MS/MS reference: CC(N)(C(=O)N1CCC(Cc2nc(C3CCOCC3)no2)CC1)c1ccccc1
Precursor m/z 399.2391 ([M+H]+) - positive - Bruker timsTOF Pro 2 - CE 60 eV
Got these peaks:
270.1607 27
228.1382 6
184.1127 6
126.0915 4
120.0810 65
105.0700 15
103.0542 100
91.0540 5
82.0647 11
81.0693 3
79.0536 4
77.0381 12
CCS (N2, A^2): 192.0
